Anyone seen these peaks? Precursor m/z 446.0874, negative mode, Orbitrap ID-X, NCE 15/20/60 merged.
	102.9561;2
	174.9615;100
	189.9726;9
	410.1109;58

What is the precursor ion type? [M+Cl]-
What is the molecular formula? C19H23ClFN3O2S
Neutral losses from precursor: ClH (hydrogen chloride) to 410.1109
Which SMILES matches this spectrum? CN1CCN(C(CNS(=O)(=O)c2ccc(Cl)cc2)c2ccc(F)cc2)CC1
